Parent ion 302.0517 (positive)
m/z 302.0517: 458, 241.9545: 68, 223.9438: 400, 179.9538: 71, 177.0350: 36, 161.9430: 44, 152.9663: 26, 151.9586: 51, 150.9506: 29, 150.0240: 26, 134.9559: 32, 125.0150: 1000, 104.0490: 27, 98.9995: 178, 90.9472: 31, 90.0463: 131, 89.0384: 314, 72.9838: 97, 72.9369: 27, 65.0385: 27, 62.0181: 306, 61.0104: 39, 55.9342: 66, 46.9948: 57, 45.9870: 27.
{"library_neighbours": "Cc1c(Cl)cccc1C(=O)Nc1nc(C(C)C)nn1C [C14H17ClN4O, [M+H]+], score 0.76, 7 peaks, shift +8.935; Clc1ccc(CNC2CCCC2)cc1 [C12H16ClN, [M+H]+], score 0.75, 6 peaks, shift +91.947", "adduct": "[M+H]+", "candidate_formulas": "C15H12ClN3S (+1.3 ppm), C8H11F3N3O4P (+1.6 ppm), C14H14Cl2FNO (+2.6 ppm), C13H11N5S2 (-3.9 ppm); 26 CHNOPSFCl formulas within 5 ppm", "formula": "C15H12ClN3S", "fragments": "177.0350 C8H7N3S+, 125.0150 C7H6Cl+, 90.0463 C7H6+, 89.0384 C7H5+, 46.9948 CH3S+", "smiles": "Clc1cccc(CSc2ncn(-c3ccccc3)n2)c1", "instrument": "Orbitrap ID-X, MSn scans merged into one pseudo-MS2", "collision_energy": "merged NCE 20/30/40/60"}
